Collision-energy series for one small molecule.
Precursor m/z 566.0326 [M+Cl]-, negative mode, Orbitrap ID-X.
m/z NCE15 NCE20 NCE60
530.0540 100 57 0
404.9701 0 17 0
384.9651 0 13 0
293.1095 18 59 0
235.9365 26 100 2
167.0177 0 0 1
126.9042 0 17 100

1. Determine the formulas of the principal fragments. 530.0540 C21H20F3IN3O2-; 384.9651 C14H8F2IN2O-
2. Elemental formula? C21H21F3IN3O2
3. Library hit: Cobimetinib
4. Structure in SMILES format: O=C(c1ccc(F)c(F)c1Nc1ccc(I)cc1F)N1CC(O)(C2CCCCN2)C1
